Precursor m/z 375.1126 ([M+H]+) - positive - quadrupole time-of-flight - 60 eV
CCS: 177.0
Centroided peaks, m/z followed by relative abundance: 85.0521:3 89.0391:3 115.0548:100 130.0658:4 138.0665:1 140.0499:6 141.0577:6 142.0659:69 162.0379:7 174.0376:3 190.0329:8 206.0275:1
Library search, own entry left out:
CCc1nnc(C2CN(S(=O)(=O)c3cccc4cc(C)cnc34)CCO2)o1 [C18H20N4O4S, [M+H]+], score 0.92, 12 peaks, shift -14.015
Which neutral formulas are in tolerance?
C17H18N4O4S (+1.2 ppm), C14H17ClF2N6O2 (-4.4 ppm), C13H14N10O2S (+8.4 ppm); 136 CHNOPSFCl formulas within 10 ppm
Candidate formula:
C17H18N4O4S
What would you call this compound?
3-methyl-8-{[2-(5-methyl-1,3,4-oxadiazol-2-yl)morpholin-4-yl]sulfonyl}quinoline
2D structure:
Cc1cnc2c(S(=O)(=O)N3CCOC(c4nnc(C)o4)C3)cccc2c1
